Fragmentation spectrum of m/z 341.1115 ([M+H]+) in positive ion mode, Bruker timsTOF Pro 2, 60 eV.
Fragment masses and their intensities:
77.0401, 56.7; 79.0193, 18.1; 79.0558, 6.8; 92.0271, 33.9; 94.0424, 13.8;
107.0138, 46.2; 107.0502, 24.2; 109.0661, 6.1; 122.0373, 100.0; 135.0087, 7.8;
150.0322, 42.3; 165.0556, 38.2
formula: C16H15F3N2O3
smiles: COc1ccc(OC)c(C(=O)N(CC(F)(F)F)c2ccccn2)c1
